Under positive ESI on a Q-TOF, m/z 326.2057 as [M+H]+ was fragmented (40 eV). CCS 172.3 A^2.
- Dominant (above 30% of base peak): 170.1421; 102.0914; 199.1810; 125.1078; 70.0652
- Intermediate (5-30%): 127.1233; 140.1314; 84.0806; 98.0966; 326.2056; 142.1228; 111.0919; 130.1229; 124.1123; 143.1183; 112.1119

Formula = C14H26F3N3O2
Smiles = C(F)(F)(F)CNC(=O)C(C)N1CCN(CCOC)C(CC)C1
